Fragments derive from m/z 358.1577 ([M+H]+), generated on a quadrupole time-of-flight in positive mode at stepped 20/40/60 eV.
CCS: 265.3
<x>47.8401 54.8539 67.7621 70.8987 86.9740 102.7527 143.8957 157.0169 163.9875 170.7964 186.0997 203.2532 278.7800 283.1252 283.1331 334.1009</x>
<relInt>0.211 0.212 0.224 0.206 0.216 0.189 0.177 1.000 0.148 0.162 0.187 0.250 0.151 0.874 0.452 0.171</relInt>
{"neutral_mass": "357.1500", "formula": "C16H21F2N3O4", "fragments": "283.1252 C14H17F2N2O2+, 186.0997 C8H14N2O3+", "rdbe": "7", "smiles": "CNC(=O)OCC1CCCCN1C(=O)c1cccc(OCC(F)F)n1", "name": "{1-[6-(2,2-difluoroethoxy)pyridine-2-carbonyl]piperidin-2-yl}methyl N-methylcarbamate"}
